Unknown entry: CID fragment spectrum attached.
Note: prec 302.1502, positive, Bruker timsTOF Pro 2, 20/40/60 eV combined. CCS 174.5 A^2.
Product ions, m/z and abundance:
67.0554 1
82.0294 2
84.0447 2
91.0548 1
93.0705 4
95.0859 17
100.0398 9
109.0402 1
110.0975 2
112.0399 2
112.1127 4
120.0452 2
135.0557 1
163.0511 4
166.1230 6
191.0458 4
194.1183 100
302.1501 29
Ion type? [M+H]+. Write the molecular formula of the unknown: C16H19N3O3. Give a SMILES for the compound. n1c(-c2ccoc2)noc1CCC(=O)N1CCC(C2CC2)C1. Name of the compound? 1-(3-cyclopropylpyrrolidin-1-yl)-3-[3-(furan-3-yl)-1,2,4-oxadiazol-5-yl]propan-1-one.
